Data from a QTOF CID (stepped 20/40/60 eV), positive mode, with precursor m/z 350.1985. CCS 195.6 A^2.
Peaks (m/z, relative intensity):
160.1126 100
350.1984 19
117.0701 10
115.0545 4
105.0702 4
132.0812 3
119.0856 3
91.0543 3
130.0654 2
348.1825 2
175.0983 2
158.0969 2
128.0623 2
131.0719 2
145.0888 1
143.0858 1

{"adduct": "[M+H]+", "neutral_mass": "349.1903", "precursor_ion": "C20H24N5O+", "fragments": "160.1126 C11H14N+; 132.0812 C9H10N+; 117.0701 C9H9+; 115.0545 C9H7+; 105.0702 C8H9+", "formula": "C20H23N5O", "smiles": "Cc1nn(C)c2ncc(NC(=O)C(C)N3CCc4ccccc4C3)cc12"}
